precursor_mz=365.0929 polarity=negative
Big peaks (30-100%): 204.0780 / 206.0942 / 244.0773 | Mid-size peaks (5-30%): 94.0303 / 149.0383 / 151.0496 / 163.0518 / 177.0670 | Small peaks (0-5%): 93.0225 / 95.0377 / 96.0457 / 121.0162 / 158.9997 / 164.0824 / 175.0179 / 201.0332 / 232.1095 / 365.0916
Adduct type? [M-H]-
Formula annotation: C15H18N4O5S
Fragment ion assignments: 244.0773 C9H14N3O3S-, 206.0942 C10H12N3O2-, 204.0780 C10H10N3O2-, 177.0670 C9H9N2O2-, 163.0518 C8H7N2O2-, 151.0496 C7H7N2O2-, 149.0383 C4H9N2O2S-, 94.0303 C5H4NO-
Output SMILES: Cc1noc(C)c1S(=O)(=O)N1CCN(C(=O)c2ccc(O)nc2)CC1
Which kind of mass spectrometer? Bruker timsTOF Pro 2
CE: 40 eV
Collision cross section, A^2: 189.1
